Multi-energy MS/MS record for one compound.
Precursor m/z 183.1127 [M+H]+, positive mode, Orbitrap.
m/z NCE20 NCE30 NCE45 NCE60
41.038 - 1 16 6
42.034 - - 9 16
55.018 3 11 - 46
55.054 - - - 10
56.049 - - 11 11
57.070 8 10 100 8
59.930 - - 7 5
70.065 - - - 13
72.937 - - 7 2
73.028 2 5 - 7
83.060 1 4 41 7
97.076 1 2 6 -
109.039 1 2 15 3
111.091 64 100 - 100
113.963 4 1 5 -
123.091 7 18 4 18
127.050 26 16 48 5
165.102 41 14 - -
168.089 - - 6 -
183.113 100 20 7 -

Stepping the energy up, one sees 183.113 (C9H15N2O2+) lose its lead to 111.091 (C6H11N2+).
Q: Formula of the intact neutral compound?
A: C9H14N2O2
Q: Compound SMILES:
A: Cc1c(C)c(C)nn1CCC(=O)O
